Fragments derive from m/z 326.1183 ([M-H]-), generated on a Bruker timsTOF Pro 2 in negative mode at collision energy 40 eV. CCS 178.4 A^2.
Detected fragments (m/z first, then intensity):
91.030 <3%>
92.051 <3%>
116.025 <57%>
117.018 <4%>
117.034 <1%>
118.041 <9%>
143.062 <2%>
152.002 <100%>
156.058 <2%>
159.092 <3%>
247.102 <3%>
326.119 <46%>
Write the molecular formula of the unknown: C17H18ClN5. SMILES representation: CN1CCC(CNc2ncc(C#N)cc2Cl)C1c1cccnc1.
